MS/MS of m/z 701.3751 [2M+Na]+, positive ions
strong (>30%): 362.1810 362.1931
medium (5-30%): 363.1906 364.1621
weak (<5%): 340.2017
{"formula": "C20H25N3O2", "precursor_ion": "C40H50N6NaO4+", "instrument": "Bruker timsTOF Pro 2", "collision_energy": "20/40 eV combined"}
